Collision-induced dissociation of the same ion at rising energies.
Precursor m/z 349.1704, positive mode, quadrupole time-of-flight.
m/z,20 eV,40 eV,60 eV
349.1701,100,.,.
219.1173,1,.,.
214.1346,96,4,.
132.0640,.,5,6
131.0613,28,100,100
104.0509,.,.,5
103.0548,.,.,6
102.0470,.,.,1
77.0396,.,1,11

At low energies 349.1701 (C17H25N4O2S+) dominates the spectrum; 131.0613 (C8H7N2+) does so at high energies.
{"adduct": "[M+H]+", "fragments": "214.1346 C13H16N3+, 131.0613 C8H7N2+, 77.0396 C6H5+", "formula": "C17H24N4O2S", "smiles": "C1CN(Cc2ccc3cn[nH]c3c2)CCC1N1CCS(=O)(=O)CC1"}
